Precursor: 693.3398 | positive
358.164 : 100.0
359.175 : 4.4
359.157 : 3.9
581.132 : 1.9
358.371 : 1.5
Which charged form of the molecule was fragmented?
[2M+Na]+
Assigned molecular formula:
C19H21N5O
Which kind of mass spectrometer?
Bruker timsTOF Pro 2
Which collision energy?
20 eV
Collision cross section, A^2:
251.1
